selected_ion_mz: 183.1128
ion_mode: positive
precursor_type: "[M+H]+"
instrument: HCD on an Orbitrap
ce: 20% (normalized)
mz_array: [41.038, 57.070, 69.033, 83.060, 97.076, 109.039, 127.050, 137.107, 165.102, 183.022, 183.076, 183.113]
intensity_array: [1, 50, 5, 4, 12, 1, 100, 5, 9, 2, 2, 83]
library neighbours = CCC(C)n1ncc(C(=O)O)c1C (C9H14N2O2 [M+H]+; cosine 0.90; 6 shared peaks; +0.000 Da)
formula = C9H14N2O2
smiles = C(C(C)C)n1ncc(C(=O)O)c1C
